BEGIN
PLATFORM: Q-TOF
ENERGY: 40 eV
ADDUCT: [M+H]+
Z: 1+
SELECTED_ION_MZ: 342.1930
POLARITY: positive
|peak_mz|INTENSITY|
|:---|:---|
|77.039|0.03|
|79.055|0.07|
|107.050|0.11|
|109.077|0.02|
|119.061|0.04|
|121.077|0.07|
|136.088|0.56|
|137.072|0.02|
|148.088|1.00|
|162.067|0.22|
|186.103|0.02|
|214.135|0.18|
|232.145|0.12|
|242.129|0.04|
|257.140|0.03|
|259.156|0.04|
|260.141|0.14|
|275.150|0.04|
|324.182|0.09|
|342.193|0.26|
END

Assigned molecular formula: C18H23N5O2
What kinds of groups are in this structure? alcohol, aniline nitrogen, pyrimidine
Top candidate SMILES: OC1CC(c2nc(C3CC3)no2)CC1CNc1ncnc2c1CCC2
